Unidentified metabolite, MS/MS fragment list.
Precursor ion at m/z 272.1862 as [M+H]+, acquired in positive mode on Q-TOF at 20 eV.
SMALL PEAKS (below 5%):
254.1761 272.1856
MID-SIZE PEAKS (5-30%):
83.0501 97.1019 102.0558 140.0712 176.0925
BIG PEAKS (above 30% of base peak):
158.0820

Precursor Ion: C14H26NO4+
Fragments: 176.0925 C7H14NO4+, 158.0820 C7H12NO3+, 102.0558 C4H8NO2+, 97.1019 C7H13+, 83.0501 C5H7O+
Formula: C14H25NO4
Smiles: CC1CCC(OCC(=O)NC(C)C(C)C(=O)O)CC1
